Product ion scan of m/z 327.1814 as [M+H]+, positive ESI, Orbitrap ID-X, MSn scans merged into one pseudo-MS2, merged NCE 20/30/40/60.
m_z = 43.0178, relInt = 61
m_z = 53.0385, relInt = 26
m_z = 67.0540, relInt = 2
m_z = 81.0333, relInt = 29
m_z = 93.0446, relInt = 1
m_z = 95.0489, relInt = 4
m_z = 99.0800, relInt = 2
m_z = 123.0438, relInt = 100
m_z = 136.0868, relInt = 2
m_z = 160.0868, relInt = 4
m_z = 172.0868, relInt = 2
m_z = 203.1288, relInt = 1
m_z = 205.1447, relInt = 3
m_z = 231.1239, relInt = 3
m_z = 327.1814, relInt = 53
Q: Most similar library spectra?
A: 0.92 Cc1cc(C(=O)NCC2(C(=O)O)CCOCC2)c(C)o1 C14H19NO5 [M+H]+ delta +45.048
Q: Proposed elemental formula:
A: C18H22N4O2
Q: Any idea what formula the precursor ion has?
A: C18H23N4O2+
Q: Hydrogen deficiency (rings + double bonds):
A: 10
Q: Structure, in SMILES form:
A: Cc1ccnc(N2CC3CN(C(=O)c4cc(C)oc4C)CC3C2)n1
